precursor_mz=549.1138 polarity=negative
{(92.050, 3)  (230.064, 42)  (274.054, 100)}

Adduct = [2M-H]-
Formula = C14H13NO3S
Fragments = 274.054 C14H12NO3S-, 230.064 C13H12NOS-
Smiles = CC(C(=O)Nc1cccc(C(=O)O)c1)c1ccsc1
Instrument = Bruker timsTOF Pro 2
Collision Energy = 40 eV
Ccs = 233.6
